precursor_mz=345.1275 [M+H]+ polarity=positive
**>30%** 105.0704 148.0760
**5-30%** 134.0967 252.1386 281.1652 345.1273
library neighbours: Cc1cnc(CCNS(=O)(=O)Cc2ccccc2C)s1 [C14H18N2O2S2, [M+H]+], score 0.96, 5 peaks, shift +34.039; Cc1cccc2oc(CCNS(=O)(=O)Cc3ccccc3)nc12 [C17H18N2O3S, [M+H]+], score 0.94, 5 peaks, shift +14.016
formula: C18H20N2O3S
fragments: 148.0760 C9H10NO+, 134.0967 C9H12N+, 105.0704 C8H9+
smiles: Cc1cccc(CS(=O)(=O)NCC(C)c2nc3ccccc3o2)c1
instrument: Bruker timsTOF Pro 2
collision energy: 20 eV
ccs: 180.2
